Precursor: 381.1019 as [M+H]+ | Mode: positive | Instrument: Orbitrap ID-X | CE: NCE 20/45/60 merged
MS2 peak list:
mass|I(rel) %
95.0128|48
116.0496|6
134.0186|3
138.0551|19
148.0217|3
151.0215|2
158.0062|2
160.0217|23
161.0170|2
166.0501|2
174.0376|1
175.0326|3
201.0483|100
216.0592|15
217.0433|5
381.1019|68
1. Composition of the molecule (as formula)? C19H16N4O3S
2. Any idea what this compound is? N-(1-{3-[4-(2-METHYL-1,3-THIAZOL-4-YL)PHENYL]-1,2,4-OXADIAZOL-5-YL}ETHYL)FURAN-2-CARBOXAMIDE
3. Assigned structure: Cc1nc(-c2ccc(-c3noc(C(C)NC(=O)c4ccco4)n3)cc2)cs1
